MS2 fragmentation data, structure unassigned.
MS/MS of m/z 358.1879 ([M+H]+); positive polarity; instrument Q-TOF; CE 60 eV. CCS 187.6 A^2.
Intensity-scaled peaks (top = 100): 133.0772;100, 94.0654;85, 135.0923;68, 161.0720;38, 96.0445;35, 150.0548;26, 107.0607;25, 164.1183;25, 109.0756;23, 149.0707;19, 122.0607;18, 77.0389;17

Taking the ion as [M+H]+, the neutral mass is 358.1879 - 1.0073 = 357.1806 Da.
Elemental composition C18H23N5O3 (+1.5 ppm, RDBE 10), picked from 46 formulas within 10 ppm.
Major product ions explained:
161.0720 C9H9N2O+, loss of C9H15N3O2
135.0923 C8H11N2+, loss of C10H13N3O3
133.0772 C8H9N2+, loss of C10H15N3O3
96.0445 C5H6NO+, loss of C13H18N4O2
94.0654 C6H8N+, loss of C12H16N4O3
Which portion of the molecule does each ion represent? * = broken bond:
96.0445 *Cc1ncoc1C
Record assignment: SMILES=Cc1ocnc1CNC(=O)C1CC(=O)N(C2CC2)C1c1cnn(C)c1C; formula=C18H23N5O3
Note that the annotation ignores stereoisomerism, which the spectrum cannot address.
